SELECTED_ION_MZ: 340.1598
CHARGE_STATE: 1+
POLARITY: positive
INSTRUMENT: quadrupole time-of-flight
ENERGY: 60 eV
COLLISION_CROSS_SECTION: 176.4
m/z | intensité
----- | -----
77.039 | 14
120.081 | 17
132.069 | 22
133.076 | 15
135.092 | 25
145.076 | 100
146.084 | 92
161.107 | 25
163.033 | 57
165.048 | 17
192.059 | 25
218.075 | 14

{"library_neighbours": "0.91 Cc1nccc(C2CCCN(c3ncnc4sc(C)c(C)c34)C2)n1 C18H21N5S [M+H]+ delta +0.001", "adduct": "[M+H]+", "candidate_formulas": "C19H27Cl2N (+1.4 ppm), C16H28Cl2FNO (-2.0 ppm), C18H21N5S (+2.2 ppm); 42 CHNOPSFCl formulas within 10 ppm", "formula": "C18H21N5S", "fragments": "163.033 C8H7N2S+; 146.084 C9H10N2+; 145.076 C9H9N2+", "rdbe": "11", "smiles": "Cc1nccc(C2CCCN(c3nc(C)nc4scc(C)c34)C2)n1"}
